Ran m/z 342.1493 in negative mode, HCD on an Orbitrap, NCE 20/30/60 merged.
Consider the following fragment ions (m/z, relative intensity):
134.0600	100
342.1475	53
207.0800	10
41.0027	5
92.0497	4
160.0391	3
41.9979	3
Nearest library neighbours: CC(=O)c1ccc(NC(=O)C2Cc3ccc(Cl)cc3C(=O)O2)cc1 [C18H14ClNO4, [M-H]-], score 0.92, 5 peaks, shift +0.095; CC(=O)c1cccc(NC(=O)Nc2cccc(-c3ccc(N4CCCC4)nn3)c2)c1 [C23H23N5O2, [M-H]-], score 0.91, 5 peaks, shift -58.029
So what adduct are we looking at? [M-H]-
Which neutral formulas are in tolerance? C13H19F2N7O2 (-0.7 ppm), C23H21NO2 (-1.9 ppm), C16H18FN7O (+2.6 ppm), C17H27Cl2N3 (-4.7 ppm); 24 CHNOPSFCl formulas within 5 ppm
Based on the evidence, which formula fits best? C23H21NO2
Label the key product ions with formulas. 207.0800 C15H11O-, 134.0600 C8H8NO-, 41.0027 C2HO-
Diagnostic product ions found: 41.9979 = cyanate
Top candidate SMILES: c1ccc(CCc2ccccc2C(=O)Nc2cccc(C(C)=O)c2)cc1
